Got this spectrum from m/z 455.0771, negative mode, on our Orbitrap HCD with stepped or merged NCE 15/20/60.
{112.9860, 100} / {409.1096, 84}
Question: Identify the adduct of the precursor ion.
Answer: [M+Cl]-
Question: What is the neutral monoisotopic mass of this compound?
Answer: 420.1075
Question: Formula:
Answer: C21H22ClFN2O2S
Question: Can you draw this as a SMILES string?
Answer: CC(=O)NC1CCC(NC(=O)c2c(F)cccc2Sc2ccc(Cl)cc2)CC1
